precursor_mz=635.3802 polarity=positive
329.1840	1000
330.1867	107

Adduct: [2M+Na]+
Formula: C17H26N2O3
Instrument: Bruker timsTOF Pro 2
Collision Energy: 20/40/60 eV combined
Ccs: 256.0
